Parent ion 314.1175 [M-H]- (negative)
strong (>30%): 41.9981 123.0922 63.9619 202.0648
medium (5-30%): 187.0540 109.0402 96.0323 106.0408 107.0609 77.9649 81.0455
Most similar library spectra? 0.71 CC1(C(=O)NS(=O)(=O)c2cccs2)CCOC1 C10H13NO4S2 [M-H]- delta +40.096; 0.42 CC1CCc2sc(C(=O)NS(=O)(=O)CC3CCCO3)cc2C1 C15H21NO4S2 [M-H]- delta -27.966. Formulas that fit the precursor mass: C12H23ClFNO5 (-0.3 ppm), C14H14FN7O (+1.2 ppm), C13H21N3O4S (-1.6 ppm), C14H22NO5P (+3.9 ppm); 22 CHNOPSFCl formulas within 5 ppm. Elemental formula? C13H21N3O4S. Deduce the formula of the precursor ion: C13H20N3O4S-. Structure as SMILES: n1c(S(=O)(=O)NC(=O)C2OCCC2C)cn(C)c1C(C)C. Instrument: Orbitrap ID-X. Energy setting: NCE 60.
